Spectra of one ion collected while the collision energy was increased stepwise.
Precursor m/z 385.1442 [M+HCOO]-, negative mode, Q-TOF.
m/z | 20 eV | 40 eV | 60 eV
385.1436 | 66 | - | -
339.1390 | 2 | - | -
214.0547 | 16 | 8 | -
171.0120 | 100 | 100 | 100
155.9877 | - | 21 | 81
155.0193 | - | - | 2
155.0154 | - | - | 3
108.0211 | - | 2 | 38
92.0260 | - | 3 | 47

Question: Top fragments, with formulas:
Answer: 214.0547 C9H12NO3S-, 171.0120 C7H7O3S-, 155.9877 C6H4O3S-, 92.0260 C6H4O-
Question: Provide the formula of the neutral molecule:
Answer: C16H24N2O4S
Question: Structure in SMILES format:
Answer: CS(=O)(=O)c1ccc(OCCNC(=O)NC2CCCCC2)cc1
